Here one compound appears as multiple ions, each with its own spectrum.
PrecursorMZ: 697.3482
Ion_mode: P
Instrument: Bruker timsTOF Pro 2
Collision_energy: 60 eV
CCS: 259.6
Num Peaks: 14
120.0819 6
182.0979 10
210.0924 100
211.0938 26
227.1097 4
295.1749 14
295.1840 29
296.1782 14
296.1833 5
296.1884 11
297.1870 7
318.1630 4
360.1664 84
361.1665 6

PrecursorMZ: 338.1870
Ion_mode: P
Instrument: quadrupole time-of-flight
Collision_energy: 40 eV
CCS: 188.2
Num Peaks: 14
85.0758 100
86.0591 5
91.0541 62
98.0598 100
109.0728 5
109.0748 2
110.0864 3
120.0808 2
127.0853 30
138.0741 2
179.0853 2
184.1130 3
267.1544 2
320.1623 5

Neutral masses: 337.1795 from 697.3482 as [2M+Na]+, 337.1797 from 338.1870 as [M+H]+.
formula	C20H23N3O2
fragments	from the [2M+Na]+ precursor, 318.1630 C20H20N3O+, 296.1782 C18H22N3O+, 210.0924 C14H12NO+, 182.0979 C13H12N+, 120.0819 C8H10N+
smiles	O=C1CCN(CC(=O)N(Cc2ccccc2)c2ccccc2)CCN1
